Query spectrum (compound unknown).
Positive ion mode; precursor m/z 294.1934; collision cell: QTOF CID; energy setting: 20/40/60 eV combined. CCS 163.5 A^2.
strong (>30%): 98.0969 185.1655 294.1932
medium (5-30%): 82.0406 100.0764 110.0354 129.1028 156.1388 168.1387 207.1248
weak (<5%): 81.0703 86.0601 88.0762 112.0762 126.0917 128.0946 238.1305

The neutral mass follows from [M+H]+ as 294.1934 - 1.0073 = 293.1861 Da.
Candidates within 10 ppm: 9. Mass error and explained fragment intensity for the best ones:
C11H24FN5O3 -0.7 ppm, 91%
C12H28N3O3P -2.4 ppm, 87%
C14H23N5O2 +3.2 ppm, 100%
C9H24ClN9 +6.2 ppm, 93%
C9H24ClN9 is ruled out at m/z 100.0764, a fragment that C14H23N5O2 explains as C5H10NO+.
Formula C14H23N5O2 matches the most product ion signal (+3.2 ppm, 6 rings plus double bonds).
Major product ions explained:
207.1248 C10H15N4O+, loss of morpholine (C4H9NO)
185.1655 C10H21N2O+, loss of C4H3N3O
156.1388 C9H18NO+, loss of C5H6N4O
129.1028 C6H13N2O+, loss of C8H11N3O
110.0354 C4H4N3O+, loss of C10H20N2O
98.0969 C6H12N+, loss of C8H12N4O2
82.0406 C3H4N3+, loss of C11H20N2O2
Explained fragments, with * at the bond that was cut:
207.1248 *C1CN(C(=O)Cc2nc[nH]n2)CC1CC
185.1655 *N1CC(CC)C(N2CCOCC2)C1
110.0354 *C(=O)Cc1nc[nH]n1
98.0969 *C1CN(*)CC1CC
Everything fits CCC1CN(C(=O)Cc2nc[nH]n2)CC1N1CCOCC1, a C14H23N5O2 molecule.
